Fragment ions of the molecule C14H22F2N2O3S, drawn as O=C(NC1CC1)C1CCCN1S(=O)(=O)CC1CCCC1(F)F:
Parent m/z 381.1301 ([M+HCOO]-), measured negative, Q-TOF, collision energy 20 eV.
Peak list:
153.103 746 (C8H13N2O-); 163.024 305; 183.031 45
217.064 343; 315.118 1000 (C14H20FN2O3S-); 315.151 37
335.125 356 (C14H21F2N2O3S-)
CCS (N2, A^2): 177.8
